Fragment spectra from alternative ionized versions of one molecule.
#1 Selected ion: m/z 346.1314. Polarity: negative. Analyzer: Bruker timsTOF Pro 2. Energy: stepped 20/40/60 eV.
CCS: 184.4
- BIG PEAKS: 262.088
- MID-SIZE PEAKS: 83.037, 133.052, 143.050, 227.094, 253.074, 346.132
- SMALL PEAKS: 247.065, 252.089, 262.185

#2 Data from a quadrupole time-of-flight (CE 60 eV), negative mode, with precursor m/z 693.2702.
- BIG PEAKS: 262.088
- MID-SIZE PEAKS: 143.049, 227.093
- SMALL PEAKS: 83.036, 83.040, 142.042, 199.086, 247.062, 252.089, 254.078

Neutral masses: 347.1387 from 346.1314 as [M-H]-; 347.1387 from 693.2702 as [2M-H]-.
Formula: C19H17N5O2
Fragments: from the [2M-H]- precursor, 262.088 C17H12NO2-, 227.093 C12H11N4O-, 143.049 C10H7O-, 83.036 C2H3N4-
Smiles: CC1=C(C(=O)Nc2ccccc2)C(c2cccc(O)c2)n2ncnc2N1
